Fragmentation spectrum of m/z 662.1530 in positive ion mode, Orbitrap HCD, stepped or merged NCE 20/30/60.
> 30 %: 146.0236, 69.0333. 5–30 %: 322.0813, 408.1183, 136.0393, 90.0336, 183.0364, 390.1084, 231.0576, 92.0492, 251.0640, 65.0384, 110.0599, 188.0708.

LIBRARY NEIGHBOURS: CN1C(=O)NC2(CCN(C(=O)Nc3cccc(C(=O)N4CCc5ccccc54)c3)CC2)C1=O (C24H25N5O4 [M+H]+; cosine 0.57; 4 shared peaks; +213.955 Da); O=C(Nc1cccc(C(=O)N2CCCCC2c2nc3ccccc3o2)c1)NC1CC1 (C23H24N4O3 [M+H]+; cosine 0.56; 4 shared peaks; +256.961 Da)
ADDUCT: [M+H]+
FORMULA: C32H23ClF3N7O4
PRECURSOR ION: C32H24ClF3N7O4+
RDBE: 23
NAME: EGFR-IN-8
SMILES: O=C(Nc1cccc(-c2nc(-c3ccc(NC(=O)c4cccnc4)cc3Cl)no2)c1)Nc1ccc(NC(=O)C2CC2)c(C(F)(F)F)c1
